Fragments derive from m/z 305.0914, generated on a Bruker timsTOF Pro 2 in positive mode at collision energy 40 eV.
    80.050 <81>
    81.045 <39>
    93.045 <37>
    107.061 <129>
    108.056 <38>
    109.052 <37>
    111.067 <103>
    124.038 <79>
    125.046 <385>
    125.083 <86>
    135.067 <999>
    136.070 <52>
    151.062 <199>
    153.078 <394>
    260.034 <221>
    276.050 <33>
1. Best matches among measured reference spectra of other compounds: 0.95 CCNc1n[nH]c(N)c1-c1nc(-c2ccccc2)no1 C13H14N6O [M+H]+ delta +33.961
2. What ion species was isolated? [M+H]+
3. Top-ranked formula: C13H13ClN6O
4. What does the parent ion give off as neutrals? C2H7N (dimethylamine or ethylamine) to 260.034
5. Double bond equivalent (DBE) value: 10
6. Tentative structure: CCNc1n[nH]c(N)c1-c1nc(-c2cccc(Cl)c2)no1
